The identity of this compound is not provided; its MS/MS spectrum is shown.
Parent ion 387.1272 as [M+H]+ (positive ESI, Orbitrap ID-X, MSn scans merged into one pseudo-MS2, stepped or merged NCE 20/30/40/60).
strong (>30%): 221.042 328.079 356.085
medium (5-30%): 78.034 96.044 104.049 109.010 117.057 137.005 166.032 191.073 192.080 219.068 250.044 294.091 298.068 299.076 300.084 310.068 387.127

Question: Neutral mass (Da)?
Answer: 386.1201
Question: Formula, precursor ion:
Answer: C22H19N4OS+
Question: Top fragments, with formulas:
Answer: 356.085 C21H14N3OS+; 166.032 C8H8NOS+; 104.049 C7H6N+
Question: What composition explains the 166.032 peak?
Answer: C8H8NOS+
Question: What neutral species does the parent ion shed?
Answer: CH5N (methylamine) to 356.085
Question: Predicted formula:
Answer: C22H18N4OS
Question: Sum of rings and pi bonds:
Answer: 16
Question: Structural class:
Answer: Organosulfur compounds > Thioethers > Aryl thioethers
Question: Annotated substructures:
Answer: amide; benzene ring; pyridine; pyrazole
Question: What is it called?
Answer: Axitinib
Question: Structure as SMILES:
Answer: CNC(=O)c1ccccc1Sc1ccc2c(C=Cc3ccccn3)n[nH]c2c1
